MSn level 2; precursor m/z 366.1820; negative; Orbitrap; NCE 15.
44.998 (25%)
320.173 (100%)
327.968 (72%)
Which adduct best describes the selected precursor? [M+HCOO]-. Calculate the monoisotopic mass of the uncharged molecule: 321.1841. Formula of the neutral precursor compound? C20H23N3O.
